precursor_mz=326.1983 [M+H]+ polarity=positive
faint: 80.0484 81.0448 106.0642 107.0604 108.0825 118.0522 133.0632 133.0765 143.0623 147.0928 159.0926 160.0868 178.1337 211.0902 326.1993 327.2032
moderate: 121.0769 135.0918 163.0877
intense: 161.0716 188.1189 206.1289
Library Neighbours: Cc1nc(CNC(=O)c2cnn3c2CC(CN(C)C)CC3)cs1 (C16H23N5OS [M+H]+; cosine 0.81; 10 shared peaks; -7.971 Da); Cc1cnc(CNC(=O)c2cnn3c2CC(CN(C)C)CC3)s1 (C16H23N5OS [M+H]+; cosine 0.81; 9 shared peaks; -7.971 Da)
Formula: C18H23N5O
Rdbe: 10
Groups: amide; tertiary amine; pyridine; pyrazole
Smiles: CN(C)CC1CCn2ncc(C(=O)N3CCc4cnccc43)c2C1
Name: dimethyl[(3-{1H,2H,3H-pyrrolo[3,2-c]pyridine-1-carbonyl}-4H,5H,6H,7H-pyrazolo[1,5-a]pyridin-5-yl)methyl]amine
Instrument: Bruker timsTOF Pro 2
Collision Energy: 40 eV
Ccs: 178.0
